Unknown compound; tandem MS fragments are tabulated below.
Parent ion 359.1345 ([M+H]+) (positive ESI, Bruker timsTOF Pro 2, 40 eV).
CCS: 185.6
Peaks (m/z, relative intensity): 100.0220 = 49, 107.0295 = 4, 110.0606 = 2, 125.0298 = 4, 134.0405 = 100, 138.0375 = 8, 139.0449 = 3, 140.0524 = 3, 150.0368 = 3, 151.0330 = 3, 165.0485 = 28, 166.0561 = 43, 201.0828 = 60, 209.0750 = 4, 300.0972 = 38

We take [M+H]+, so the intact neutral weighs 359.1345 - 1.0073 = 358.1272 Da.
Taking C18H19FN4OS from the 91 candidates at 10 ppm (+2.4 ppm error, RDBE 11).
Peak-by-peak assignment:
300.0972 C16H15FN3S+, loss of C2H5NO
201.0828 C12H10FN2+, loss of C6H10N2OS
166.0561 C8H10N2S+, loss of C10H10FN2O
134.0405 C8H5FN+, loss of C10H15N3OS
100.0220 C4H6NS+, loss of C14H14FN3O
Solution: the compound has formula C18H19FN4OS and SMILES CC(=O)NC1(c2nc(C)cs2)CCN(Cc2cc(C#N)ccc2F)C1.
